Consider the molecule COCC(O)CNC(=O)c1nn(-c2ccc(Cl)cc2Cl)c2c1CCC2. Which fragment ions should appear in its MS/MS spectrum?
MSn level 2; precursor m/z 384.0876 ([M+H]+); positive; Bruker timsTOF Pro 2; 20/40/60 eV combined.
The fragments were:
tall, 30-100%: [279.010 [C13H9Cl2N2O+]]
medium, 5-30%: [184.980 / 297.021 / 352.063 [C16H16Cl2N3O2+] / 366.079 [C17H18Cl2N3O2+] / 384.088 [C17H20Cl2N3O3+]]
short, 0-5%: [202.037 / 216.046 / 222.983 [C10H5Cl2N2+] / 251.015 [C12H9Cl2N2+]]
